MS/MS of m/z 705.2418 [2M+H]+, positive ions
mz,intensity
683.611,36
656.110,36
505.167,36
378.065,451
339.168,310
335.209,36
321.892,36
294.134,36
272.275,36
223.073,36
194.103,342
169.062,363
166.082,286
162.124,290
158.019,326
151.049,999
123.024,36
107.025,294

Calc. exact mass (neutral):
352.1169
Based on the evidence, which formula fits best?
C16H18F2N4OS
Formula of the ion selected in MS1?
C32H37F4N8O2S2+
How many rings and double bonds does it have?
9
What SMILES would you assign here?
CCNc1nc(C(=O)N2CCN(c3cc(F)ccc3F)CC2)cs1
MS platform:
Bruker timsTOF Pro 2
CE:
60 eV
Collision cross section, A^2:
243.2
